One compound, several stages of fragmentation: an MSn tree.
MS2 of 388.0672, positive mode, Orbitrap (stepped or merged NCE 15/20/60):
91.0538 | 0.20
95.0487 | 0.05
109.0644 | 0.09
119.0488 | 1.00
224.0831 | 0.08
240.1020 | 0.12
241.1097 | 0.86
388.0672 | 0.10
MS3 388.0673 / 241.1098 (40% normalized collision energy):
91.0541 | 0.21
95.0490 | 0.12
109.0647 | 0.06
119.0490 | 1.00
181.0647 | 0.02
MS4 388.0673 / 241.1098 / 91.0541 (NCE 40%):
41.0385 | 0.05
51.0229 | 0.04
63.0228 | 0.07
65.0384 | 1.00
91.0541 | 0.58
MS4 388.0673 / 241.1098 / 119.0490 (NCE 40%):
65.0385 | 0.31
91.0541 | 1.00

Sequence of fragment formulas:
C19H18NO4S2+, minus C4H3O2S2 gives C15H15NO2+, minus C8H8NO2 gives C7H7+
C19H18NO4S2+, minus C4H3O2S2 gives C15H15NO2+, minus C7H8NO gives C8H7O+
1. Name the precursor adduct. [M+H]+
2. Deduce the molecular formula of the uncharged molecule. C19H17NO4S2
3. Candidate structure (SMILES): COc1ccc(N(C(=O)c2ccccc2C)S(=O)(=O)c2cccs2)cc1
